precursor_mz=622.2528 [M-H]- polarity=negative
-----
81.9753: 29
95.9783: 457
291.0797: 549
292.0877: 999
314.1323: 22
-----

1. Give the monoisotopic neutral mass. 623.2600
2. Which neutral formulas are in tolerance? C32H41N5O4S2 (+0.1 ppm), C24H42F5N5O4S2 (+0.4 ppm), C17H41ClF3N9O10 (-2.6 ppm), C32H44ClF2N3OS2 (+2.9 ppm), C26H49ClF2NO7PS (-3.7 ppm); 294 CHNOPSFCl formulas within 5 ppm
3. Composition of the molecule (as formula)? C32H41N5O4S2
4. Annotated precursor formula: C32H40N5O4S2-
5. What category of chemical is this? Benzene and substituted derivatives / Toluenes
6. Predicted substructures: amide, methoxy, secondary amine, benzene ring, piperazine, thiazole
7. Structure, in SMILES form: COc1cc(C)c(Sc2cnc(NC(=O)c3ccc(CNC(C)C(C)(C)C)cc3)s2)cc1C(=O)N1CCN(C(C)=O)CC1
8. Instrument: Orbitrap ID-X
9. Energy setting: 60% (normalized)
